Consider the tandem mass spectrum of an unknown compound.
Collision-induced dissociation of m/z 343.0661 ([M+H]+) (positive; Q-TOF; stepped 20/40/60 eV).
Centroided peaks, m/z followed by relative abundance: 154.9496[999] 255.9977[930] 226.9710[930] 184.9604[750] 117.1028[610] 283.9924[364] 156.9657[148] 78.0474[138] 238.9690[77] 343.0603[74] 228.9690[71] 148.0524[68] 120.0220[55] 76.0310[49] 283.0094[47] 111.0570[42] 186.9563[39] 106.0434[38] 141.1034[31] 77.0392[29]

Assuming [M+H]+, what neutral mass results? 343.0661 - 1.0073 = 342.0588 Da.
Allowing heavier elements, C14H19BrN2O3 fits at +2.7 ppm (RDBE 6).
Diagnostic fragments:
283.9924 C11H11BrNO3+, loss of C3H9N
255.9977 C10H11BrNO2+, loss of C4H9NO
226.9710 C9H8BrO2+, loss of C5H12N2O
184.9604 C7H6BrO+, loss of C7H14N2O2
156.9657 C6H6Br+, loss of C8H14N2O3
154.9496 C6H4Br+, loss of C8H16N2O3
117.1028 C5H13N2O+, loss of C9H7BrO2
Each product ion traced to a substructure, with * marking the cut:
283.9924 *C(=O)CNC(=O)CCOc1cccc(Br)c1
255.9977 *CNC(=O)CCOc1cccc(Br)c1
226.9710 *C(=O)CCOc1cccc(Br)c1
184.9604 *COc1cccc(Br)c1
Conclusion: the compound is C(C)(C)NC(=O)CNC(=O)CCOc1cccc(Br)c1, formula C14H19BrN2O3.
